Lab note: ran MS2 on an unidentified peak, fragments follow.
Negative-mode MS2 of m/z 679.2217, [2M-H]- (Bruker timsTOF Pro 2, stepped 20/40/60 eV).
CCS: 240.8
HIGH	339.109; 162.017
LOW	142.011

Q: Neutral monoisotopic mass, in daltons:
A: 340.1147
Q: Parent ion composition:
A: C30H29F6N8O4-
Q: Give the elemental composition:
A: C15H15F3N4O2
Q: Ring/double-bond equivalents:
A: 9
Q: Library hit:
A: N-{[2-(dimethylamino)pyridin-3-yl]methyl}-6-oxo-5-(trifluoromethyl)-1,6-dihydropyridine-2-carboxamide
Q: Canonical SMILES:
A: CN(C)c1ncccc1CNC(=O)c1ccc(C(F)(F)F)c(=O)[nH]1
